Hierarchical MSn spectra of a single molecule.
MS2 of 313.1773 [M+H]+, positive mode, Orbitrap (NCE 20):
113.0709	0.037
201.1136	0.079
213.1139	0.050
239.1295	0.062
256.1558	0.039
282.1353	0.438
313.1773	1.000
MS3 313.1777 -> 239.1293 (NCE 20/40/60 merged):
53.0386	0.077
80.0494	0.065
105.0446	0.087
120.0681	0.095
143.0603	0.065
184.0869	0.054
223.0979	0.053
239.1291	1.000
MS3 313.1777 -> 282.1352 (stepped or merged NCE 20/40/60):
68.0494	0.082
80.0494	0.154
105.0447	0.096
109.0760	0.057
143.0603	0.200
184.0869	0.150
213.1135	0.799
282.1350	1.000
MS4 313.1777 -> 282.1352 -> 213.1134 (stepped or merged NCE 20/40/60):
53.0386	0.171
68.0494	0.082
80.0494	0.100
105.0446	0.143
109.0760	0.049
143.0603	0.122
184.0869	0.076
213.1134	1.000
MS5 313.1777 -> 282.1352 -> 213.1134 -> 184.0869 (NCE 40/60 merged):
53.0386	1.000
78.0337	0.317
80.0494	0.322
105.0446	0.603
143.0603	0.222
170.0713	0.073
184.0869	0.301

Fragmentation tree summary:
C16H21N6O+ -(C2H6N2O)-> C14H15N4+
C16H21N6O+ -(CH5N)-> C15H16N5O+ -(C3H3NO)-> C12H13N4+ -(CH3N)-> C11H10N3+
1. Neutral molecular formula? C16H20N6O
2. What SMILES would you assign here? CNC(=O)NC1CN(c2nc(-c3ccncc3)nc(C)c2C)C1
